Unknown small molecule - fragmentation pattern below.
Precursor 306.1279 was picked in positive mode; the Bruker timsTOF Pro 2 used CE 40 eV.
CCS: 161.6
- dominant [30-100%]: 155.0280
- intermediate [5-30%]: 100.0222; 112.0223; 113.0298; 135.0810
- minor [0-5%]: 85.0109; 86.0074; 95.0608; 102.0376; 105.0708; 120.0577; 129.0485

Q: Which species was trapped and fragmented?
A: [M+H]+
Q: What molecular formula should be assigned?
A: C15H19N3O2S
Q: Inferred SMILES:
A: c1(C)ncsc1CNC(=O)NCCc1ccc(OC)cc1
